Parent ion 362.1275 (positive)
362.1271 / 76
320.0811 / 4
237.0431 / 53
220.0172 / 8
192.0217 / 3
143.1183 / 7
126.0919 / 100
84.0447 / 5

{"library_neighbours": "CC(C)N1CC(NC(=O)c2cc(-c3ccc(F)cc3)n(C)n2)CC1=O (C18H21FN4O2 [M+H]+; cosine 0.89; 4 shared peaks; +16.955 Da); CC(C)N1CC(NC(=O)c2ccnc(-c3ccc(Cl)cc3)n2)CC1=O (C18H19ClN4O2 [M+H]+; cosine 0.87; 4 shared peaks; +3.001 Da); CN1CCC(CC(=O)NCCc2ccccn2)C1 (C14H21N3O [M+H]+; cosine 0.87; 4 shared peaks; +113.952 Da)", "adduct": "[M+H]+", "neutral_mass": "361.1193", "formula": "C18H20ClN3O3", "fragments": "237.0431 C11H10ClN2O2+, 220.0172 C11H7ClNO2+, 143.1183 C7H15N2O+, 126.0919 C7H12NO+, 84.0447 C4H6NO+", "groups": "amide; lactam; benzene ring; aryl chloride", "smiles": "CC(C)N1CC(NC(=O)Cc2coc(-c3ccc(Cl)cc3)n2)CC1=O", "instrument": "Bruker timsTOF Pro 2", "collision_energy": "20 eV", "ccs": "191.1"}
